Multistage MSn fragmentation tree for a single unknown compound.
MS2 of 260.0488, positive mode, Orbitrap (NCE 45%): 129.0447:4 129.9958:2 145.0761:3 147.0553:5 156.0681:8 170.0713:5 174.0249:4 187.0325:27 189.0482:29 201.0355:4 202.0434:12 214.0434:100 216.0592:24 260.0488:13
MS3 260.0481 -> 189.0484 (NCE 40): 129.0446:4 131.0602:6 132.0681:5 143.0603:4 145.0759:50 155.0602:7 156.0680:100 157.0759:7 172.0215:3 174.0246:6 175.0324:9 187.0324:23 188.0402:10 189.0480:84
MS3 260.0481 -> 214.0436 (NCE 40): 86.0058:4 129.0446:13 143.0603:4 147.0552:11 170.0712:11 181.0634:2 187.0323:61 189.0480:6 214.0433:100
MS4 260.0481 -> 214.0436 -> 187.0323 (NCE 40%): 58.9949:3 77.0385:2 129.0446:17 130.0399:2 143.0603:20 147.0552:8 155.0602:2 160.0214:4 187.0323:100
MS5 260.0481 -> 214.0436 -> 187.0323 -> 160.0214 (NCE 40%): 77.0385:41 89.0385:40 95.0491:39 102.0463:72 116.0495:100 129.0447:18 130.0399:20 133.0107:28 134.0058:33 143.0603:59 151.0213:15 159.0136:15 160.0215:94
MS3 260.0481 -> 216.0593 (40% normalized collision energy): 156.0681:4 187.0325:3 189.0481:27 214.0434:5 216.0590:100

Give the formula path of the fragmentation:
C12H10N3O2S+ -(CH2O2)-> C11H8N3S+ -(CHN)-> C10H7N2S+ -(CHN)-> C9H6NS+
C12H10N3O2S+ -(CO2)-> C11H10N3S+
1. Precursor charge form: [M+H]+
2. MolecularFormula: C12H9N3O2S
3. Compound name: [2-(1,3-thiazol-4-yl)-1H-benzimidazol-1-yl]acetic acid
4. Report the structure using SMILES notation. O=C([O-])C[n+]1c(-c2cscn2)[nH]c2ccccc21
